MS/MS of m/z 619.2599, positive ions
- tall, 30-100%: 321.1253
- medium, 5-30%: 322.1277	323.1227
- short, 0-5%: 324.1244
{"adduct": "[2M+Na]+", "neutral_mass": "298.1351", "formula": "C14H22N2O3S", "precursor_ion": "C28H44N4NaO6S2+", "instrument": "Bruker timsTOF Pro 2", "collision_energy": "20 eV", "ccs": "249.2"}
